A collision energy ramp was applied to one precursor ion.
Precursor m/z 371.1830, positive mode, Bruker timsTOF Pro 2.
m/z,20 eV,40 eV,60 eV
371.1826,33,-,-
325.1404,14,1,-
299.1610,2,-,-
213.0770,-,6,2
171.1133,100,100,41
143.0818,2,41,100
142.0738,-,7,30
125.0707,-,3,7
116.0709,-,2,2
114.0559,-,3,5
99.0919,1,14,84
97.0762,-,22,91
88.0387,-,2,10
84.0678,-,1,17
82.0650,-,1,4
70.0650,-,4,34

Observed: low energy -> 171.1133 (C8H15N2O2+) base peak; high energy -> 143.0818 (C6H11N2O2+) base peak.
Adduct	[M+H]+
Fragments	325.1404 C16H17N6O2+, 171.1133 C8H15N2O2+, 143.0818 C6H11N2O2+, 99.0919 C5H11N2+, 97.0762 C5H9N2+, 84.0678 C4H8N2+, 70.0650 C4H8N+
Formula	C18H22N6O3
Smiles	CCOC(=O)N1CCN(Cc2nnc3n(C)c(=O)c4ccccc4n23)CC1
